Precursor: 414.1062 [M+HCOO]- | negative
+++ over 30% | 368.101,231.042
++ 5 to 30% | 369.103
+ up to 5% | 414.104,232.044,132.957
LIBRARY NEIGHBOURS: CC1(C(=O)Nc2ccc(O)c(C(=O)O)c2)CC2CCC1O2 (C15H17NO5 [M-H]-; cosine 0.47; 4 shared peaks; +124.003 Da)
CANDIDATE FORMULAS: C11H20ClF4N3O4 (+0.4 ppm), C12H18F3N5O3S (-0.7 ppm), C10H12F5N9O (-1.4 ppm), C16H19NO9 (+5.5 ppm), C10H20FN7O3S2 (+7.3 ppm); 108 CHNOPSFCl formulas within 10 ppm
FORMULA: C12H18F3N5O3S
NEUTRAL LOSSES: CH2O2 (formic acid from the adduct) to 368.101
SMILES: O=S(=O)(N1CCC(NC(=O)Nc2cnn(CC)c2)CC1)C(F)(F)F
INSTRUMENT: Bruker timsTOF Pro 2
COLLISION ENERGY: 20 eV
CCS: 192.0
